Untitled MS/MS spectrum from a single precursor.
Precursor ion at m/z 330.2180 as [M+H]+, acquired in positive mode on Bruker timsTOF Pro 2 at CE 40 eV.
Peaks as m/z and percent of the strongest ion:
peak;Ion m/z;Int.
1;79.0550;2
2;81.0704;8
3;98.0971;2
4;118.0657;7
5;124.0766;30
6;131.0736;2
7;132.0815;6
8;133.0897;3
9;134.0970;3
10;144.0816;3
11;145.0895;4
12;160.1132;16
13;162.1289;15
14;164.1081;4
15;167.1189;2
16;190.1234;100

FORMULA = C19H27N3O2
SMILES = O=C(NC(C)c1ccccc1N1CCOCC1)N1CCCC2CC21
